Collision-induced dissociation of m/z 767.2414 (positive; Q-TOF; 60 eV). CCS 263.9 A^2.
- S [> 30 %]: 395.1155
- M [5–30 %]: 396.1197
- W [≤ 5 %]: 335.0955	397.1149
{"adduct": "[2M+Na]+", "formula": "C18H20N4O3S"}
